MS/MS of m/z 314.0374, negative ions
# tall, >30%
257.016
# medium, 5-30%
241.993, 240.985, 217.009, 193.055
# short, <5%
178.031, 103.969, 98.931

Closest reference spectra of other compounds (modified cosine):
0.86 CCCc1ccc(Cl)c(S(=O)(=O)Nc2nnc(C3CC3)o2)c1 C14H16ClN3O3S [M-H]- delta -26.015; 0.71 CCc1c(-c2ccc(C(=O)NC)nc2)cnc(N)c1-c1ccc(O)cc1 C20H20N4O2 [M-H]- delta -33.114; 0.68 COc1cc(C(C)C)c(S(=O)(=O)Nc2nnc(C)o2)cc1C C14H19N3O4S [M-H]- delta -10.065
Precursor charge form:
[M-H]-
Anyone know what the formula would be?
C12H14ClN3O3S
2D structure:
Cc1nnc(NS(=O)(=O)c2cc(C(C)C)ccc2Cl)o1
MS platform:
Bruker timsTOF Pro 2
Energy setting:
40 eV
Collision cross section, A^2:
170.1
